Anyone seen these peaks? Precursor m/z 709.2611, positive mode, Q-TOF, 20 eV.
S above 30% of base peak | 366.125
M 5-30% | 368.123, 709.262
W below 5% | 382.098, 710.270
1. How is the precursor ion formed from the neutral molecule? [2M+Na]+
2. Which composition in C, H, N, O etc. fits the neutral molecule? C18H21N3O2S
3. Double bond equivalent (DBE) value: 10
